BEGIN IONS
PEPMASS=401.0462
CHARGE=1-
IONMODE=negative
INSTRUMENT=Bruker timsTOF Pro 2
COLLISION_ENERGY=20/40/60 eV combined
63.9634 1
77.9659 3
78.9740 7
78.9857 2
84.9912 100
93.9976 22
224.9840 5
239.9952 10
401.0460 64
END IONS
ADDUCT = [M-H]-
FORMULA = C13H17F3N2O5S2
SMILES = CS(=O)(=O)NC1CCCN(S(=O)(=O)c2ccccc2OC(F)(F)F)C1
